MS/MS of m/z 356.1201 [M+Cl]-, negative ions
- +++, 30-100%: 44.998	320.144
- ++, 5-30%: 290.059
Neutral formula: C16H23N3O2S. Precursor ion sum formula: C16H23ClN3O2S-. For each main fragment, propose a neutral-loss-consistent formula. 320.144 C16H22N3O2S-. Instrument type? Orbitrap ID-X. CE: NCE 15.
